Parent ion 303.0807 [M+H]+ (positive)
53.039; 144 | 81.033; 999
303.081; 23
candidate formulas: C20H11FO2 (-2.9 ppm), C15H14N2O3S (+3.0 ppm), C11H13F2N4O2P (-3.3 ppm); 26 CHNOPSFCl formulas within 5 ppm
formula: C15H14N2O3S
precursor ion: C15H15N2O3S+
smiles: COc1ccc2sc(N(Cc3ccco3)C(C)=O)nc2c1
instrument: Orbitrap ID-X, MSn scans merged into one pseudo-MS2
collision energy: merged NCE 15/20/30/40/60
